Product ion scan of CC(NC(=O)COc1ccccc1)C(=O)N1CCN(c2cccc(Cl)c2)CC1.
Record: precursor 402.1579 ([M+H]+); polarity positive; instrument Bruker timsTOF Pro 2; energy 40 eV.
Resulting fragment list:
-----
77.0388  7
79.0545  5
107.0495  59
119.0732  5
121.0650  3
150.0921  20
154.0425  24
178.0871  36
195.0687  5
197.0847  100
-----
Ion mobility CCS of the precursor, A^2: 196.7
